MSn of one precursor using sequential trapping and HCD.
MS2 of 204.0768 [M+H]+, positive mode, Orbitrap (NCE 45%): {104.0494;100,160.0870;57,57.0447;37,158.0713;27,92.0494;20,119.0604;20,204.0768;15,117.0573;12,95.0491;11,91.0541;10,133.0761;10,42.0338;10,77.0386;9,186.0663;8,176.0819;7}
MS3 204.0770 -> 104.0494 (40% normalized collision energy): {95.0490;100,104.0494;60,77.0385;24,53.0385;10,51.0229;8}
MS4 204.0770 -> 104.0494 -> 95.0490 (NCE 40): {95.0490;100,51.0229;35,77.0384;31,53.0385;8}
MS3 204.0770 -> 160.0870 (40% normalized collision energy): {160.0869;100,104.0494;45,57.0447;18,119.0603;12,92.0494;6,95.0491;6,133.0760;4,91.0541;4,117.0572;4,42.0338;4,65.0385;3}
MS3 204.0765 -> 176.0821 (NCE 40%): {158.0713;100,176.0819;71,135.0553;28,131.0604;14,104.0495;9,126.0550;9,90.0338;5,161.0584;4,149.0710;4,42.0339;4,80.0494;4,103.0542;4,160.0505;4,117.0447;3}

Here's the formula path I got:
C10H10N3O2+ -(CO2)-> C9H10N3+
C10H10N3O2+ -(CO)-> C9H10N3O+
formula	C10H9N3O2
smiles	n1c(-c2ccc(C(=O)O)cc2)ncn1C
name	4-(1-methyl-1H-1,2,4-triazol-3-yl)benzoic acid
